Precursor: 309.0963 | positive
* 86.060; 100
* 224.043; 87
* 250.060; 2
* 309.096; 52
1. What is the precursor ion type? [M+H]+
2. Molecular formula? C14H11F3N4O
3. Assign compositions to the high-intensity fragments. 224.043 C10H5F3N3+; 86.060 C4H8NO+
4. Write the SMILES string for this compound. CC(=O)NCCNc1c(C#N)cnc2c(F)c(F)c(F)cc12
5. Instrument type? Bruker timsTOF Pro 2
6. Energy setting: 20 eV
7. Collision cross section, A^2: 164.2
